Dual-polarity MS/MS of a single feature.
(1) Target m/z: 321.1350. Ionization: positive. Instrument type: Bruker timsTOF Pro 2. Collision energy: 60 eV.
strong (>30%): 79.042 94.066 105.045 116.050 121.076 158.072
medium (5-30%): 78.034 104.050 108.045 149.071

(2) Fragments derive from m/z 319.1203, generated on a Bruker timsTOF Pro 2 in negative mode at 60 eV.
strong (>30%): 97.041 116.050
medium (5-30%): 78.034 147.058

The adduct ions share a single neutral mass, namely 320.1277 from 321.1350 as [M+H]+; 320.1276 from 319.1203 as [M-H]-.
formula: C18H16N4O2
fragments: from the [M-H]- precursor, 147.058 C8H7N2O-; 116.050 C8H6N-; 97.041 C4H5N2O-; 78.034 C5H4N-
smiles: N#Cc1ccc(CN2CCC(NC(=O)c3ccncc3)C2=O)cc1
